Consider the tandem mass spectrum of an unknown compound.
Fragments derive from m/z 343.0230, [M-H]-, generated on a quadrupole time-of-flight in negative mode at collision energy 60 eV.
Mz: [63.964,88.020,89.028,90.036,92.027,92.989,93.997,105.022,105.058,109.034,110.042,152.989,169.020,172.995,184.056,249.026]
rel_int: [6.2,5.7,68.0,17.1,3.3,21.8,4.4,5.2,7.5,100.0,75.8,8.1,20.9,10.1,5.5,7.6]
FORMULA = C13H13FN2O4S2
SMILES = CNS(=O)(=O)c1cccc(S(=O)(=O)Nc2ccccc2F)c1
NAME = N1-(2-fluorophenyl)-N3-methylbenzene-1,3-disulfonamide
